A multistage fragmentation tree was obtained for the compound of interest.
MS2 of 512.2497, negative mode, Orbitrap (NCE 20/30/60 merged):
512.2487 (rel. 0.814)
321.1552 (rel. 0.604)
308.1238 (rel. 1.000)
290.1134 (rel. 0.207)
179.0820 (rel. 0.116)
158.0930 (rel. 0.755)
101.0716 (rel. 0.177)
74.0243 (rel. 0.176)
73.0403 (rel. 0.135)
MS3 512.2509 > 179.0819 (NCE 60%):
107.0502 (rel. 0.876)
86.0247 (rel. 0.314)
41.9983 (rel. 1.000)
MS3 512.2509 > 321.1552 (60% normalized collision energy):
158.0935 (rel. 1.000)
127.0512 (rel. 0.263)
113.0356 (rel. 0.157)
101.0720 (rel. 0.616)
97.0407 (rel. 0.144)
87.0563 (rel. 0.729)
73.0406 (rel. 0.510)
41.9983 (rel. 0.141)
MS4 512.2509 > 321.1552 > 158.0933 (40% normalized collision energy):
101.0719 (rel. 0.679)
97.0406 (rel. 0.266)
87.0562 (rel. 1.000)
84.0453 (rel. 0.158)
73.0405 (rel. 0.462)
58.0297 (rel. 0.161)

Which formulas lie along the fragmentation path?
C26H34N5O6- -(C17H23N3O4)-> C9H11N2O2-
C26H34N5O6- -(C11H13NO2)-> C15H21N4O4- -(C9H9NO2)-> C6H12N3O2-
Adduct	[M-H]-
Formula	C26H35N5O6
Class	Carboxylic acids and derivatives / Amino acids, peptides, and analogues
Smiles	c1cc(CC(N)C(=O)NC(C)C(=O)NCC(=O)N(C)C(Cc2ccccc2)C(=O)NCCO)ccc1O
Name	DAMGO
